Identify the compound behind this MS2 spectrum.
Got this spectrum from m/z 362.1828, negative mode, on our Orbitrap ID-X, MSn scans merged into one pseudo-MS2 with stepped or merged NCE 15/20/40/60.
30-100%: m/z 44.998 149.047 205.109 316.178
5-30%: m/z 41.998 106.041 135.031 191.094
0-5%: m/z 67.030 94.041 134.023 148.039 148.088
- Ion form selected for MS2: [M+HCOO]-
- From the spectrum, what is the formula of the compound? C16H23N5O2
- Which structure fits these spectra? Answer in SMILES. CC(C)(C)n1ncc2c(=O)n(CC(=O)NC3CCCC3)cnc21
